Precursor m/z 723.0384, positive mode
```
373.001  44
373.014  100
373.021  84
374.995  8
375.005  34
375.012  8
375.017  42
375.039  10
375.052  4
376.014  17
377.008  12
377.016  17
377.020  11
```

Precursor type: [2M+Na]+. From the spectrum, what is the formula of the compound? C13H16Cl2N2O3S. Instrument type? Bruker timsTOF Pro 2. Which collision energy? 20 eV. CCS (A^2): 244.8.
